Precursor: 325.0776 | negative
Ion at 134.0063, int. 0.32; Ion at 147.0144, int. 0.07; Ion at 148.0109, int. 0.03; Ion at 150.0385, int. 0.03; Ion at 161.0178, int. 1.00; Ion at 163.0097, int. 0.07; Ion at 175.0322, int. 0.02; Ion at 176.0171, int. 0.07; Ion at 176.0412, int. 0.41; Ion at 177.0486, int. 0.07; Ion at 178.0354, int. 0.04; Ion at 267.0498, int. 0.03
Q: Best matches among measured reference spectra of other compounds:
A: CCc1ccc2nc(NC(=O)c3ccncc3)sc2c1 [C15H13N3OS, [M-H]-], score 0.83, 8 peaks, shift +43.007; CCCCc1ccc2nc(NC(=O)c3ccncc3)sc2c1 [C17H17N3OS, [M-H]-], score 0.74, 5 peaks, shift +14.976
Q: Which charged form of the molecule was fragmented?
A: [M-H]-
Q: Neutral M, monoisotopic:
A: 326.0837
Q: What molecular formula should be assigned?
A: C16H14N4O2S
Q: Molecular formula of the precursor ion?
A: C16H13N4O2S-
Q: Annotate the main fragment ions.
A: 177.0486 C9H9N2S-; 176.0412 C9H8N2S-; 176.0171 C9H6NOS-; 161.0178 C8H5N2S-; 147.0144 C8H5NS-; 134.0063 C7H4NS-
Q: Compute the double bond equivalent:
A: 12
Q: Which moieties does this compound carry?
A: amide, benzene ring, pyridine, thiazole
Q: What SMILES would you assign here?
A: CCc1ccc2nc(NC(=O)c3ccc(C(N)=O)cn3)sc2c1
Q: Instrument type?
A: Bruker timsTOF Pro 2
Q: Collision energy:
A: 60 eV
Q: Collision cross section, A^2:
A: 183.3
